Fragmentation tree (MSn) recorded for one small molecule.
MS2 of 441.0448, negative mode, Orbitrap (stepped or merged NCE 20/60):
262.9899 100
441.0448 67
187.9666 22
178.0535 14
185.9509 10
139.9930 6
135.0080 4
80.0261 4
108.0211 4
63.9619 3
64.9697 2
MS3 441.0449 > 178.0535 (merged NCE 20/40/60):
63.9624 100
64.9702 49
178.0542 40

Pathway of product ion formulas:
C19H19Cl2N2O4S- -(C13H7Cl2NO)-> C6H12NO3S-
By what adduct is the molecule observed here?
[M-H]-
Provide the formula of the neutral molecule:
C19H20Cl2N2O4S
Output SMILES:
CC1CN(S(=O)(=O)c2ccc(C(=O)Nc3cc(Cl)cc(Cl)c3)cc2)CC(C)O1
